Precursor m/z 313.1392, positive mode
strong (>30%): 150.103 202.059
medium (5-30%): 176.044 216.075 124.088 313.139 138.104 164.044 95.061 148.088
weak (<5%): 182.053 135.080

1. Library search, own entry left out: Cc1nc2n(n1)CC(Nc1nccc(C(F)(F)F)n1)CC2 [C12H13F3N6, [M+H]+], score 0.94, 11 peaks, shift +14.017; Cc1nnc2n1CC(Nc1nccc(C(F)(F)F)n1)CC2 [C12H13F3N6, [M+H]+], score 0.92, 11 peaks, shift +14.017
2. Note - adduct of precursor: [M+H]+
3. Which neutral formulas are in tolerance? C13H26FO3PS (-1.6 ppm), C20H18F2O (-2.1 ppm), C13H15F3N6 (+2.9 ppm), C12H20ClF3N4 (-3.0 ppm), C12H25O7P (-6.0 ppm); 41 CHNOPSFCl formulas within 10 ppm
4. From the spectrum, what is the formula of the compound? C13H15F3N6
5. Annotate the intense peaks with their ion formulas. 216.075 C9H9F3N3+; 202.059 C8H7F3N3+; 176.044 C6H5F3N3+; 150.103 C8H12N3+; 124.088 C6H10N3+
6. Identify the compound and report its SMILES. CCc1nnc2n1CC(Nc1nccc(C(F)(F)F)n1)CC2
7. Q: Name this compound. N-{3-ethyl-5H,6H,7H,8H-[1,2,4]triazolo[4,3-a]pyridin-6-yl}-4-(trifluoromethyl)pyrimidin-2-amine
8. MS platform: Bruker timsTOF Pro 2
9. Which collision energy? 40 eV
10. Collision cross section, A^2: 164.7
